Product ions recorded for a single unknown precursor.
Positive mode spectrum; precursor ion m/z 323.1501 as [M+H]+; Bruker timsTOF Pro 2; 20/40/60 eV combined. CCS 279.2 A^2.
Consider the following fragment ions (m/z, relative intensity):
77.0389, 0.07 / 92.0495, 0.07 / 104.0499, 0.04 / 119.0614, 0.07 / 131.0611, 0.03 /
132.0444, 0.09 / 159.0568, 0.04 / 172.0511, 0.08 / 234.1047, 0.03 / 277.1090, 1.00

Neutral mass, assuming [M+H]+: 323.1501 - 1.0073 = 322.1428 Da.
Elemental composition C18H18N4O2 (-0.5 ppm, RDBE 12), picked from 38 formulas within 10 ppm.
Main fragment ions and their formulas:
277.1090 C16H13N4O+, loss of ethanol (C2H6O)
172.0511 C9H6N3O+, loss of C9H13NO
132.0444 C8H6NO+, loss of C10H13N3O
104.0499 C7H6N+, loss of C11H13N3O2
92.0495 C6H6N+, loss of C12H13N3O2
77.0389 C6H5+, loss of C12H14N4O2; phenyl
Bond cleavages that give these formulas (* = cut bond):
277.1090 *Cc1cccc(NC(=O)c2ncn(-c3ccccc3)n2)c1
172.0511 *C(=O)c1ncn(-c2ccccc2)n1
132.0444 *Cc1cccc(NC(*)=O)c1
104.0499 *Cc1cccc(N*)c1
We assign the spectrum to N-[3-(ethoxymethyl)phenyl]-1-phenyl-1H-1,2,4-triazole-3-carboxamide, formula C18H18N4O2, SMILES CCOCc1cccc(NC(=O)c2ncn(-c3ccccc3)n2)c1.
